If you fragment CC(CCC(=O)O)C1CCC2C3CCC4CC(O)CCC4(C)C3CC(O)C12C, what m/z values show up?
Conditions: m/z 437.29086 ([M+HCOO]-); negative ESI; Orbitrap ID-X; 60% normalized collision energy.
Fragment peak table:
44.99788=3 = CHO2- | 69.03426=2 = C4H5O- | 325.25205=3 = C23H33O- | 327.26773=9 = C23H35O- | 343.26230=45 = C23H35O2- | 345.27789=100 = C23H37O2- | 347.29376=2 = C23H39O2- | 355.26227=8 = C24H35O2- | 371.25693=5 | 373.27286=3 = C24H37O3- | 389.26761=2 | 391.28330=96 = C24H39O4-
